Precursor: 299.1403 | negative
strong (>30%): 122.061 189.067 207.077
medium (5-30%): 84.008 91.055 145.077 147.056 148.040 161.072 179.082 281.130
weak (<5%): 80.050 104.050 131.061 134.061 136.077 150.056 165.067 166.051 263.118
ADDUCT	[M-H]-
FORMULA	C17H20N2O3
SMILES	Cc1cc(C)c(C(=O)NCC(O)Cc2ccccc2)c(=O)[nH]1
INSTRUMENT	Bruker timsTOF Pro 2
COLLISION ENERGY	40 eV
CCS	175.2
